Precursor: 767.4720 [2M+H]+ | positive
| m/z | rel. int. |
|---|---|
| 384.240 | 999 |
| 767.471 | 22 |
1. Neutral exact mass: 383.2321
2. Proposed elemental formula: C21H29N5O2
3. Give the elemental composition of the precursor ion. C42H59N10O4+
4. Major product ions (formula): 384.240 C21H30N5O2+
5. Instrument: Bruker timsTOF Pro 2
6. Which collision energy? 20 eV
7. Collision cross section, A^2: 280.1
